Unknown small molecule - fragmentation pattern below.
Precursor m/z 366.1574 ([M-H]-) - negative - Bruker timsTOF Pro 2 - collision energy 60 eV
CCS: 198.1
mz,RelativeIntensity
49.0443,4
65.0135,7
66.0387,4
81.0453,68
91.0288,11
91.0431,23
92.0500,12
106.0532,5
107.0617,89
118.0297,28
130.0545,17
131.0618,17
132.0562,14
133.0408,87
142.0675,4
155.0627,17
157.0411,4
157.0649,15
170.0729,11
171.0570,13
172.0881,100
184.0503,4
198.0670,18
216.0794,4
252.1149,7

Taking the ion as [M-H]-, the neutral mass is 366.1574 + 1.0073 = 367.1647 Da.
10 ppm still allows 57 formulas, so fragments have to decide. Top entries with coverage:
C19H21N5O3 +0.6 ppm, 99%
C17H26N3O4P -3.9 ppm, 99%
C18H26ClN3O3 -4.3 ppm, 99%
Equal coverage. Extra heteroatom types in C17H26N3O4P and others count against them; C19H21N5O3 stands (+0.6 ppm, RDBE 12).
Observed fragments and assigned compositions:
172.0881 C10H10N3-, loss of C9H10N2O3
133.0408 C7H5N2O-, loss of C12H15N3O2
118.0297 C7H4NO-, loss of C12H16N4O2
107.0617 C6H7N2-, loss of C13H13N3O3
81.0453 C4H5N2-, loss of C15H15N3O3
For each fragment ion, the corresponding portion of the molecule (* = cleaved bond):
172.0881 *Nc1cccc(-n2ncc(*)c2C)c1
118.0297 *C(=O)Nc1cccc(*)c1
107.0617 *c1c(C)nn(C)c1C
81.0453 *c1cnn(*)c1C
Pretty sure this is 5-methyl-1-{3-[2-(1,3,5-trimethyl-1H-pyrazol-4-yl)acetamido]phenyl}-1H-pyrazole-4-carboxylic acid, C19H21N5O3, SMILES Cc1nn(C)c(C)c1CC(=O)Nc1cccc(-n2ncc(C(=O)O)c2C)c1.
